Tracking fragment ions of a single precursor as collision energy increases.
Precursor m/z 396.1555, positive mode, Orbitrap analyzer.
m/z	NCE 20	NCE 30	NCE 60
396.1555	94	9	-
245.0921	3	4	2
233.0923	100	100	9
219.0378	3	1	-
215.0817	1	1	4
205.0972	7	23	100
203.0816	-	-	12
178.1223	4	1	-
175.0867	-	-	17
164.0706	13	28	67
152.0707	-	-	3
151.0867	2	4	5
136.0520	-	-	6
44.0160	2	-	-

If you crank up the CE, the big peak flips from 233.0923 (C12H13N2O3+) to 205.0972 (C11H13N2O2+).
Q: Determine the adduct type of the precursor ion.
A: [M+H]+
Q: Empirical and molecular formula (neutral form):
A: C21H21N3O5
Q: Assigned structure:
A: O=C(Nc1cnc2c(c1)COCC2)C1CC(=O)N(c2ccc3c(c2)OCCO3)C1
